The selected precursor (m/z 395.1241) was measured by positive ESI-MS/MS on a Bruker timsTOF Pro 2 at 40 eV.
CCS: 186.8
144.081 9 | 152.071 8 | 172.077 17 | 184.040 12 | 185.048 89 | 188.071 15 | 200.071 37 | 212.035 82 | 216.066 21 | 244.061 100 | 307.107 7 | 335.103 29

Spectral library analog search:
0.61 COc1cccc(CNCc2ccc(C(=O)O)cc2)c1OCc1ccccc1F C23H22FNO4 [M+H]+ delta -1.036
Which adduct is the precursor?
[M+H]+
From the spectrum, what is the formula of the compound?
C21H18N2O6
What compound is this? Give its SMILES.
COC(=O)C12CCC(=O)N1c1ccccc1C(=O)N2c1ccc2c(c1)OCCO2
